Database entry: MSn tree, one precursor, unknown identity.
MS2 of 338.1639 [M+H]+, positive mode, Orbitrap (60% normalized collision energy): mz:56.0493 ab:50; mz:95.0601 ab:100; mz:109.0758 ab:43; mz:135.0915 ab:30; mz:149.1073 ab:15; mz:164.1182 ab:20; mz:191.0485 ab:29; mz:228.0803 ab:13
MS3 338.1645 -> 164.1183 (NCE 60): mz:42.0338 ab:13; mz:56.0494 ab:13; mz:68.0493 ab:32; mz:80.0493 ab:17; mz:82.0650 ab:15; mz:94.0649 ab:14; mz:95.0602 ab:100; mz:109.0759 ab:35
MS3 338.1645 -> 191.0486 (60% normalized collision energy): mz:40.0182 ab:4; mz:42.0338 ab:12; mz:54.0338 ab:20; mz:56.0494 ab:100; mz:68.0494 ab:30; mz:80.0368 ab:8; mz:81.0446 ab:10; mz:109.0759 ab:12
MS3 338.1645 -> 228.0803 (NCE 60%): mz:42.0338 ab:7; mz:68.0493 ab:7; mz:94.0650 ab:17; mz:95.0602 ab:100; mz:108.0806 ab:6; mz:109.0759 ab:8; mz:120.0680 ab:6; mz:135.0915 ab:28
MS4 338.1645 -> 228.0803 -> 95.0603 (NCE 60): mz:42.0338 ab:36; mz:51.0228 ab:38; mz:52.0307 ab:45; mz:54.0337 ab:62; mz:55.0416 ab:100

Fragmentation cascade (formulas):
C15H24N5O2S+ -(C6H10N2O2S)-> C9H14N3+
C15H24N5O2S+ -(C6H10N2)-> C9H14N3O2S+ -(C4H7NO2S)-> C5H7N2+
{"formula": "C15H23N5O2S", "smiles": "CCn1cc(S(=O)(=O)N2CCCC(c3ccn(C)n3)C2)nc1C"}
